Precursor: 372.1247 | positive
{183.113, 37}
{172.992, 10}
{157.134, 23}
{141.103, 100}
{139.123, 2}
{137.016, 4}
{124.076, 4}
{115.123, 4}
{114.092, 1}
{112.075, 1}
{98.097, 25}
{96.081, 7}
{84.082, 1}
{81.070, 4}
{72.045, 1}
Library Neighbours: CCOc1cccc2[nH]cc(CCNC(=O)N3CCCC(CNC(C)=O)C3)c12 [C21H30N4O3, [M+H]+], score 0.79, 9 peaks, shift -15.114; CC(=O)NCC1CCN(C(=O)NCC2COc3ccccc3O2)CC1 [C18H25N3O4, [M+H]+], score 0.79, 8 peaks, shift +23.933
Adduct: [M+H]+
Neutral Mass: 371.1167
Candidate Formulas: C10H23Cl2N9S (0.0 ppm), C11H20F3N7S2 (+0.1 ppm), C17H23Cl2N3O2 (+1.9 ppm), C10H16F3N7O5 (+2.5 ppm); 105 CHNOPSFCl formulas within 10 ppm
Formula: C17H23Cl2N3O2
Fragments: 183.113 C9H15N2O2+; 141.103 C7H13N2O+; 98.097 C6H12N+
Rdbe: 7
Groups: amide; urea; benzene ring; piperidine; aryl chloride
Name: N-[(1S)-1-(2,5-dichlorophenyl)ethyl]-3-(acetamidomethyl)piperidine-1-carboxamide
Smiles: C1(CNC(C)=O)CCCN(C(=O)NC(C)c2cc(Cl)ccc2Cl)C1
Instrument: Bruker timsTOF Pro 2
Collision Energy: 40 eV
Ccs: 185.9
